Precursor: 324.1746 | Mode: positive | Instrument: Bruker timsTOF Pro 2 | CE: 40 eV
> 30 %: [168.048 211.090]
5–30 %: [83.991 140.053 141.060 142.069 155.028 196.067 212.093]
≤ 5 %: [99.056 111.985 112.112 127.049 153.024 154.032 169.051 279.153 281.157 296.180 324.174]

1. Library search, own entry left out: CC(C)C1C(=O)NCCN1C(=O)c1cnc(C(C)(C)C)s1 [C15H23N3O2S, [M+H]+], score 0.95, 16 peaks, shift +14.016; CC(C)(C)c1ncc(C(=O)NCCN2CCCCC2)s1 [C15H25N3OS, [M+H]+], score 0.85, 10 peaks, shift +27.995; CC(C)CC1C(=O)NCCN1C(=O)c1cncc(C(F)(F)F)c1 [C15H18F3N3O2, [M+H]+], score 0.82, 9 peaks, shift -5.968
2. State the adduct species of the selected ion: [M+H]+
3. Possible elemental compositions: C16H25N3O2S (+1.8 ppm), C13H23F6NO (-3.3 ppm), C21H22FNO (-3.8 ppm), C11H23F2N7S (-9.4 ppm); 27 CHNOPSFCl formulas within 10 ppm
4. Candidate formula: C16H25N3O2S
5. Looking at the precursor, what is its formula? C16H26N3O2S+
6. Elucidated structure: CC(C)CC1C(=O)NCCN1C(=O)c1cnc(C(C)(C)C)s1
7. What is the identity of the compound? 4-(2-tert-butyl-1,3-thiazole-5-carbonyl)-3-(2-methylpropyl)piperazin-2-one
